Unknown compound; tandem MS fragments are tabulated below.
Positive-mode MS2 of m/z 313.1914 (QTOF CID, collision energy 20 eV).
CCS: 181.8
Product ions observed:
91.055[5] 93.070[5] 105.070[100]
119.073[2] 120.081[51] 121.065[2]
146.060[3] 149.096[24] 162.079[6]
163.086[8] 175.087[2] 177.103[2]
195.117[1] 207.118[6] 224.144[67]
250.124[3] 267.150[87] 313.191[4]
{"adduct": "[M+H]+", "formula": "C19H24N2O2", "smiles": "CCOCc1ccc(CNC(=O)NCc2ccc(C)cc2)cc1"}
